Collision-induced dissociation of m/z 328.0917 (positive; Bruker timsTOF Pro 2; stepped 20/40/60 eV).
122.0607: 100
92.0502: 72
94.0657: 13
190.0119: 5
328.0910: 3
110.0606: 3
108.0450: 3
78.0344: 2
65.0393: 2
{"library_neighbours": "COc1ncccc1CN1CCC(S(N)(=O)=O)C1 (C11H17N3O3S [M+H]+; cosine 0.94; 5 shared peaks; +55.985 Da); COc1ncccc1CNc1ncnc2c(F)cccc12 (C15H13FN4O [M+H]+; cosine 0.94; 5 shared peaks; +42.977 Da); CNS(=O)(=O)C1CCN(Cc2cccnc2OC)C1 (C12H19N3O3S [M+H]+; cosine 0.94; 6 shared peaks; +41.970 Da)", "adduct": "[M+H]+", "neutral_mass": "327.0831", "formula": "C14H12F3N3O3", "fragments": "190.0119 C7H3F3NO2+, 110.0606 C6H8NO+, 94.0657 C6H8N+", "smiles": "FC(F)(F)c1ccc(C(=O)NCc2cccnc2OC)c(=O)[nH]1"}
